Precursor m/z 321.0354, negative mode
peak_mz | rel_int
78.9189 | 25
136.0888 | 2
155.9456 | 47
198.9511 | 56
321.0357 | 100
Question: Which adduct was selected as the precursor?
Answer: [M-H]-
Question: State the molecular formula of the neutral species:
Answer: C13H15BrN4O
Question: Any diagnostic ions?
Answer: 78.9189 = bromide
Question: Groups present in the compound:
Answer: amide; pyridine; pyrazole; aryl bromide
Question: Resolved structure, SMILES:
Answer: Cc1nn(C)c(C)c1CNC(=O)c1cncc(Br)c1
Question: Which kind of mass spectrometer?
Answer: Bruker timsTOF Pro 2
Question: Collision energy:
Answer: 20 eV
Question: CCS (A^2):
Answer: 171.0
